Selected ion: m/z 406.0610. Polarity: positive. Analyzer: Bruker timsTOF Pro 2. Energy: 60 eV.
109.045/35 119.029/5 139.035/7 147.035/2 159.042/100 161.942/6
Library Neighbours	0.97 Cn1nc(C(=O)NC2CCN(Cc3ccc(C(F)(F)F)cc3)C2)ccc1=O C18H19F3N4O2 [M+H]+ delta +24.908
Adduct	[M+H]+
Candidate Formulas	C16H15ClF3N3O2S (+2.9 ppm), C13H19ClF2NO7P (-4.6 ppm), C22H7N5O4 (+9.7 ppm); 223 CHNOPSFCl formulas within 10 ppm
Formula	C16H15ClF3N3O2S
Smiles	O=C(NC1CCN(Cc2ccc(C(F)(F)F)cc2)C1)c1snc(O)c1Cl
